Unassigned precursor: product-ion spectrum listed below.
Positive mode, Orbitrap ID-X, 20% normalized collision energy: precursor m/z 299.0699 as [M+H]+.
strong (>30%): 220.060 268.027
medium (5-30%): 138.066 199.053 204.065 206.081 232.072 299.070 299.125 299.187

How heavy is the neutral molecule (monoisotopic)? 298.0623
Precursor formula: C12H15N2O5S+
Fragment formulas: 268.027 C11H10NO5S+; 206.081 C11H12NO3+; 204.065 C11H10NO3+; 199.053 C8H11N2O2S+
Looking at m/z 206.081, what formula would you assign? C11H12NO3+
What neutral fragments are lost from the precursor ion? CH5N (methylamine) to 268.027
Formula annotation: C12H14N2O5S
How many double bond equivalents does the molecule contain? 7
Functional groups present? carboxylic acid, lactam, sulfonamide, benzene ring
Candidate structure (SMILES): N1(c2ccc(S(=O)(=O)NC)cc2)CC(C(=O)O)CC1=O
